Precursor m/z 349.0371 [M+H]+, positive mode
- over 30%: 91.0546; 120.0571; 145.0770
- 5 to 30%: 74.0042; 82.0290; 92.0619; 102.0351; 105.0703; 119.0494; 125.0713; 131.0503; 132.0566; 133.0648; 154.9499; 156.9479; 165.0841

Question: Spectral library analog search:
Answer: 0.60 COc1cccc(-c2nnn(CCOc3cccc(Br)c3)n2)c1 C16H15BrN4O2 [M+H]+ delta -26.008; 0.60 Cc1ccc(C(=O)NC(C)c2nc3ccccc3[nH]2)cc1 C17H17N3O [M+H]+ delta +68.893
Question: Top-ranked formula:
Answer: C13H15BrF2N2O2
Question: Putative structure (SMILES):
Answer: CC(F)(F)CNC(=O)N1CCOc2cc(Br)ccc2C1
Question: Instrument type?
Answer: Bruker timsTOF Pro 2
Question: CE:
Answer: 60 eV
Question: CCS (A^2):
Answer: 164.9
